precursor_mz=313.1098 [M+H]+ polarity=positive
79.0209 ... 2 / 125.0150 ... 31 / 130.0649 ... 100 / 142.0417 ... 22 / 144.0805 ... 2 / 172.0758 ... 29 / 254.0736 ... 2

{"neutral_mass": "312.1029", "candidate_formulas": "C10H21ClN4O3S (+0.8 ppm), C17H17N2O2P (-0.8 ppm), C18H17ClN2O (-1.3 ppm), C8H17FN6O4S (+3.0 ppm), C8H20N6O3S2 (-4.2 ppm); 23 CHNOPSFCl formulas within 5 ppm", "formula": "C18H17ClN2O", "fragments": "172.0758 C11H10NO+, 142.0417 C7H9ClN+, 130.0649 C9H8N+, 125.0150 C7H6Cl+", "rdbe": "11", "groups": "amide; benzene ring; indole; aryl chloride", "smiles": "O=C(CCc1ccc2cc[nH]c2c1)NCc1cccc(Cl)c1", "name": "N-[(3-CHLOROPHENYL)METHYL]-3-(1H-INDOL-6-YL)PROPANAMIDE", "instrument": "Orbitrap ID-X", "collision_energy": "NCE 30%"}
